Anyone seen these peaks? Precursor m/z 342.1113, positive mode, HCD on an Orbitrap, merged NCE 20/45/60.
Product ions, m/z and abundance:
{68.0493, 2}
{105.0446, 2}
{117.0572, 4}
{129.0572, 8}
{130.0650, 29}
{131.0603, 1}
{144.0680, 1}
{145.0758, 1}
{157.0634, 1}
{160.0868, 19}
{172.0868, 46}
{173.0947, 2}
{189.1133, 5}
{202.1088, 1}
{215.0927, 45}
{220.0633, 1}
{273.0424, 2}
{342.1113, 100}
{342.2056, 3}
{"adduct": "[M+H]+", "formula": "C17H16ClN5O", "precursor_ion": "C17H17ClN5O+", "fragments": "215.0927 C11H11N4O+; 189.1133 C10H13N4+; 172.0868 C10H10N3+; 160.0868 C9H10N3+", "smiles": "c1cccnc1-c1cc(CNC(=O)Nc2ccccc2Cl)n(C)n1"}
